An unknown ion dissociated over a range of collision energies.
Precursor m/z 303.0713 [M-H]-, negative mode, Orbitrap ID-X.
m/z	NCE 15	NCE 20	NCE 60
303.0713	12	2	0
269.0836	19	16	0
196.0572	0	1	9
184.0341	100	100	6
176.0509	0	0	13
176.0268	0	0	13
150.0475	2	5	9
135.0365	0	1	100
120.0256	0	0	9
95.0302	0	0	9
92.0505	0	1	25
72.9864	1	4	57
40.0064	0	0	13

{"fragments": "184.0341 C7H7FN3S-, 92.0505 C6H6N-, 72.9864 CHN2S-, 40.0064 CN2-", "formula": "C14H13FN4OS", "smiles": "O=C(NNC(=S)Nc1ccc(F)cc1)Nc1ccccc1", "name": "2-{[(4-fluorophenyl)amino]carbonothioyl}-N-phenylhydrazinecarboxamide"}
